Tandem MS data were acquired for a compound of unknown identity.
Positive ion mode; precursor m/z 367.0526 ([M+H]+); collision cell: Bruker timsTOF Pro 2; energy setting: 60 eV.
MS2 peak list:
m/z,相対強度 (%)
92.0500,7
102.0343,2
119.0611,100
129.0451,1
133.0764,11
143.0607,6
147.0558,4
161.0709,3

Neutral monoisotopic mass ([M+H]+): 367.0526 - 1.0073 = 366.0453 Da
169 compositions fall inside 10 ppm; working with C16H15ClN2O4S (+3.3 ppm; RDBE 10).
Fragment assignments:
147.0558 C8H7N2O+, loss of C8H9ClO3S
143.0607 C9H7N2+, loss of C7H9ClO4S
133.0764 C8H9N2+, loss of C8H7ClO4S
119.0611 C7H7N2+, loss of C9H9ClO4S
92.0500 C6H6N+, loss of C10H10ClNO4S
Assign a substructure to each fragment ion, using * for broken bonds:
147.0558 *C1C(=O)Nc2ccccc2N1*
92.0500 *Nc1ccccc1*
Record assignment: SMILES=COc1ccc(S(=O)(=O)N2c3ccccc3NC(=O)C2C)cc1Cl; formula=C16H15ClN2O4S
